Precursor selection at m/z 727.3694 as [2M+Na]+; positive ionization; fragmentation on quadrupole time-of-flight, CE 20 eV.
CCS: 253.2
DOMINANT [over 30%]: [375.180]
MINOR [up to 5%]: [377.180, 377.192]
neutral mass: 352.1899
formula: C20H24N4O2
